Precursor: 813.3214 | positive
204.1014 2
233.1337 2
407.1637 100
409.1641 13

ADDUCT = [2M+H]+
NEUTRAL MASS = 406.1562
FORMULA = C20H26N2O5S
PRECURSOR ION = C40H53N4O10S2+
SMILES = CS(=O)(=O)CC1(CC(=O)N2CCC3(CC2)CNC(=O)c2ccccc2O3)CC1
INSTRUMENT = Bruker timsTOF Pro 2
COLLISION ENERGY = 40 eV
CCS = 267.7
